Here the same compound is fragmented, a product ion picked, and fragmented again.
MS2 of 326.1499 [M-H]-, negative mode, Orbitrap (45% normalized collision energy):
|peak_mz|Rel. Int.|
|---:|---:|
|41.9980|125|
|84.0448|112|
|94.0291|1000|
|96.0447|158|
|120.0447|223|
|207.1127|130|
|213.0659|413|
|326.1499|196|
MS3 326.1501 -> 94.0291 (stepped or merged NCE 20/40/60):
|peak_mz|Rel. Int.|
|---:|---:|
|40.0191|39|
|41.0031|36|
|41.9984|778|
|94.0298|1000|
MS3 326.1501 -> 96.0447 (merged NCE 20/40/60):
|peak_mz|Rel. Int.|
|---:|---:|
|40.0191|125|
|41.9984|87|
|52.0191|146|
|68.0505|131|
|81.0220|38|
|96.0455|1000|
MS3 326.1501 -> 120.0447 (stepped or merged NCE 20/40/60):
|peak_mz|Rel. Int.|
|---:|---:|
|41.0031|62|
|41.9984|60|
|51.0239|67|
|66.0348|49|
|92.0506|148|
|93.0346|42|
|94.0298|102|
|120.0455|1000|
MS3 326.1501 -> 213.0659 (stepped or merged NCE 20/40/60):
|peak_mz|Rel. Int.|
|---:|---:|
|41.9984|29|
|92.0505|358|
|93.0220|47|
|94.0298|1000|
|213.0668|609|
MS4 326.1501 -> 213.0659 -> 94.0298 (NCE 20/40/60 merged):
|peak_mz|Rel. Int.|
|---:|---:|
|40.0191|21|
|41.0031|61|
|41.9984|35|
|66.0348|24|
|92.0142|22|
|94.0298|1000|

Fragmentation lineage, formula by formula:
C18H20N3O3- -(C13H16N2O2)-> C5H4NO-
C18H20N3O3- -(C13H14N2O2)-> C5H6NO-
C18H20N3O3- -(C11H14N2O2)-> C7H6NO-
C18H20N3O3- -(C6H11NO)-> C12H9N2O2- -(C7H5NO)-> C5H4NO-
Molecular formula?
C18H21N3O3
Any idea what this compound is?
1-[2-(MORPHOLIN-4-YL)ETHYL]-6-OXO-N-PHENYL-1,6-DIHYDROPYRIDINE-3-CARBOXAMIDE
Any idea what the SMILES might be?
O=C(Nc1ccccc1)c1ccc(=O)n(CCN2CCOCC2)c1
